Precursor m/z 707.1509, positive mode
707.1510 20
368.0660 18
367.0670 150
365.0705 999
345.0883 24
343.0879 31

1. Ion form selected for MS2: [2M+Na]+
2. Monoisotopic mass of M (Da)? 342.0805
3. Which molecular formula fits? C15H19ClN2O3S
4. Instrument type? Bruker timsTOF Pro 2
5. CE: 20 eV
6. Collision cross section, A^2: 250.4
